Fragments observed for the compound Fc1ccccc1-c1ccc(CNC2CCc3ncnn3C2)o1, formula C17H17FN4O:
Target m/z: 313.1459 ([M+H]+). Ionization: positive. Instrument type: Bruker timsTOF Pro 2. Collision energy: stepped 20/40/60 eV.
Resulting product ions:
mz = { 313.1463,175.0561,146.0531,145.0454,127.0547,123.0245,96.0558 };
intensity = { 35,100,19,3,17,9,2 };
label = ["C17H18FN4O+","C11H8FO+","C10H7F+","C10H6F+","C10H7+","","C4H6N3+"]
